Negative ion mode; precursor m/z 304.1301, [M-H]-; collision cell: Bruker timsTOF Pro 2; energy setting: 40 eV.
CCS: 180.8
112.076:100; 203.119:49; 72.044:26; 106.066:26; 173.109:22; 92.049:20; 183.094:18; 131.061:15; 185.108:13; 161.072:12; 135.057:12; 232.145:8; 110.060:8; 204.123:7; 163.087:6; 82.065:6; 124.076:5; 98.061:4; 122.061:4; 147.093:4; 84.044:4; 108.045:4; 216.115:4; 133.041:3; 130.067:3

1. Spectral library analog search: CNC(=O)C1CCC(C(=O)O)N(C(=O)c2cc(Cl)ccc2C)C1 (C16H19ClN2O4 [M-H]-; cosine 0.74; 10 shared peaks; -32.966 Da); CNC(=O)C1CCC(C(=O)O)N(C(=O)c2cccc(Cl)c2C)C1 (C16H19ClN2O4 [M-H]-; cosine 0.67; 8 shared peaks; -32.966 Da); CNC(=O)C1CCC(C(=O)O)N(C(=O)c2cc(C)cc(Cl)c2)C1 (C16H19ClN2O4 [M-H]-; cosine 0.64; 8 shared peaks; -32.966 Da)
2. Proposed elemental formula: C15H19N3O4
3. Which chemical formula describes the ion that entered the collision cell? C15H18N3O4-
4. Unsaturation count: 8
5. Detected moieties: carboxylic acid, amide, pyridine, piperidine
6. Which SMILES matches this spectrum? CNC(=O)C1CCC(C(=O)O)N(C(=O)c2ncccc2C)C1
